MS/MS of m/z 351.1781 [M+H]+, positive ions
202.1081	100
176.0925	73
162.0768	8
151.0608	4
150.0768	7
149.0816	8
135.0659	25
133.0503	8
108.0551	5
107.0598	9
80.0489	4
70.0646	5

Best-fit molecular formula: C16H18N10
Ion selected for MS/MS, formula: C16H19N10+
Inferred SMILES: Cc1nnc2ccc(N3CCN(c4ncnc5c4ncn5C)CC3)nn12
MS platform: Orbitrap ID-X
Which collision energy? 60% (normalized)
